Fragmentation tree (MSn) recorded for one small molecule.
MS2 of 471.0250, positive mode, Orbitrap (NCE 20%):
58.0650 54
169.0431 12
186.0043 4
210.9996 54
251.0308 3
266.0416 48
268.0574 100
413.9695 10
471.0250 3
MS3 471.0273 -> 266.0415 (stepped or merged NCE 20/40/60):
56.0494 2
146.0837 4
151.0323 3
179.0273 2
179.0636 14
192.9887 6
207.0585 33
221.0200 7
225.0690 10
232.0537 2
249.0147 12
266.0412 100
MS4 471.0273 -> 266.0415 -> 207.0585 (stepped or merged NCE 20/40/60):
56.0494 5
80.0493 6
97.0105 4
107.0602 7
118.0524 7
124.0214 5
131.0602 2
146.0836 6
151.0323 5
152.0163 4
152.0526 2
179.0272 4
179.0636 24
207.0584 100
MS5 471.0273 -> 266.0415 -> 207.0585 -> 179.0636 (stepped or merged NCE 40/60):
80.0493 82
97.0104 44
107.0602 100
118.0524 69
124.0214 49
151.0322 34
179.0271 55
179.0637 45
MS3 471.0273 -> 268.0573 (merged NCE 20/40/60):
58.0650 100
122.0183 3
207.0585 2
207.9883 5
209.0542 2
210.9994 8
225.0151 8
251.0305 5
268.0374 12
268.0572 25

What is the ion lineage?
C16H20BrN6O2S2+ -(C5H8BrN3O)-> C11H12N3OS2+ -(CHNS)-> C10H11N2OS+ -(CO)-> C9H11N2S+
C16H20BrN6O2S2+ -(C5H6BrN3O)-> C11H14N3OS2+
ADDUCT: [M+H]+
FORMULA: C16H19BrN6O2S2
SMILES: CCN1CCc2c(sc(NC(=S)NC(=O)c3c(Br)cnn3C)c2C(N)=O)C1
